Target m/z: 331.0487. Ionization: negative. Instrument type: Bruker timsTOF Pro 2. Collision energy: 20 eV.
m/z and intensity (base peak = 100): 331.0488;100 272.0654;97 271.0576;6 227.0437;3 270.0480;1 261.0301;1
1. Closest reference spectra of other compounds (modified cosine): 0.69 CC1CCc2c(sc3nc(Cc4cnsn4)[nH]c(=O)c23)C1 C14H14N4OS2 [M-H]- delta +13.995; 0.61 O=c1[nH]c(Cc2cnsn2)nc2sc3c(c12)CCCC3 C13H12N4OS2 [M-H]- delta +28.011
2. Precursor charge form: [M-H]-
3. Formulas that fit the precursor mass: C8H17ClN4O6S (+0.7 ppm), C12H11F3N4O2S (+1.5 ppm), C8H15Cl2FN6O3 (-2.1 ppm), C19H12ClF3 (-6.0 ppm); 100 CHNOPSFCl formulas within 10 ppm
4. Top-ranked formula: C12H11F3N4O2S
5. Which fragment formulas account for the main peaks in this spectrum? 227.0437 C10H6F3N2O-
6. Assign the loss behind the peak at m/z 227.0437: C2H4N2OS
7. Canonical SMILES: CN(Cc1ccc(OC(F)(F)F)cc1)C(=O)Nc1nncs1
